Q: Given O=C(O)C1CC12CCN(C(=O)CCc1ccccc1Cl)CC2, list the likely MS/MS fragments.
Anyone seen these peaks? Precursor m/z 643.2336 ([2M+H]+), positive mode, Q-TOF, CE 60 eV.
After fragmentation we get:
big peaks (>30%): 138.091 [C8H12NO+] / 156.102 [C8H14NO2+] | mid-size peaks (5-30%): 109.065 [C7H9O+] / 110.095 [C7H12N+] / 139.031 [C8H8Cl+] / 304.110 [C17H19ClNO2+] | small peaks (<5%): 93.072 / 322.116
